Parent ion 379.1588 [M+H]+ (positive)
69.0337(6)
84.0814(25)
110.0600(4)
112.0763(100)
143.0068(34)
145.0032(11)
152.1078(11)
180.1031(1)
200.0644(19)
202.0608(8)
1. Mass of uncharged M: 378.1510
2. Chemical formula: C20H24ClFN2O2
3. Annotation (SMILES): O=C(C1CC1)N1CCC(C(=O)N(Cc2c(F)cccc2Cl)C2CC2)CC1
4. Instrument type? Bruker timsTOF Pro 2
5. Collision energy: 40 eV
6. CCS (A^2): 183.2
